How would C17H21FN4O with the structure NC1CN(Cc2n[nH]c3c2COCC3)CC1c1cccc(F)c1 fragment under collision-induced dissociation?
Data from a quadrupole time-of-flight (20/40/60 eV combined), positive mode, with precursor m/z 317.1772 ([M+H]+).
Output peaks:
m/z 107.060 intensiteit 71 = C6H7N2+
m/z 109.075 intensiteit 5 = C6H9N2+
m/z 110.059 intensiteit 7
m/z 137.071 intensiteit 88 = C7H9N2O+
m/z 147.060 intensiteit 6 = C10H8F+
m/z 164.087 intensiteit 28 = C10H11FN+
m/z 178.098 intensiteit 7 = C9H12N3O+
m/z 181.114 intensiteit 18 = C10H14FN2+
m/z 300.151 intensiteit 13 = C17H19FN3O+
m/z 317.178 intensiteit 100 = C17H22FN4O+
Collision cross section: 177.6
